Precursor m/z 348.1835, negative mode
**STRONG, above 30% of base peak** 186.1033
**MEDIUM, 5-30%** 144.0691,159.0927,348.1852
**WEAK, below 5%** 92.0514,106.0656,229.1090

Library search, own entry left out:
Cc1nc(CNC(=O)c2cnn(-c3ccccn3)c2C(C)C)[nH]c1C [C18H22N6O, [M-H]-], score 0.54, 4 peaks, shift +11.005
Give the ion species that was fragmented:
[M-H]-
Possible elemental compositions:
C12H25ClFN9 (+0.7 ppm), C20H23N5O (+1.5 ppm), C19H28ClN3O (-3.8 ppm), C9H25F2N7O5 (+6.5 ppm), C14H27F4NO4 (+9.0 ppm); 30 CHNOPSFCl formulas within 10 ppm
What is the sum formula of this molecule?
C20H23N5O
What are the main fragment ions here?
186.1033 C11H12N3-; 159.0927 C10H11N2-; 144.0691 C9H8N2-
Tentative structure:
Cc1cccc(-n2ncc(NC(=O)NC(C)Cc3cccnc3)c2C)c1
MS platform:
Bruker timsTOF Pro 2
Which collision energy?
20/40/60 eV combined
Collision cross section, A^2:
197.3
